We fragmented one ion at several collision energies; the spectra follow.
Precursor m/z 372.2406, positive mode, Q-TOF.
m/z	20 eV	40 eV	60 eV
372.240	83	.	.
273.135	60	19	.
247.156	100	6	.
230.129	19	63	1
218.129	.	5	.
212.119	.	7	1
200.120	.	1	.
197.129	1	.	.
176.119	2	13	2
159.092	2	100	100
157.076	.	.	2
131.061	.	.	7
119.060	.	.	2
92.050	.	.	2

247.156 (C13H19N4O+) rules the low-energy spectrum, and 159.092 (C10H11N2+) rules the high-energy one.
adduct	[M+H]+
fragments	273.135 C14H17N4O2+, 247.156 C13H19N4O+, 230.129 C13H16N3O+, 176.119 C10H14N3+, 159.092 C10H11N2+
formula	C20H29N5O2
smiles	C(CCc1nc2ccccc2[nH]1)NC(=O)CCNC(=O)NC1CCCCC1
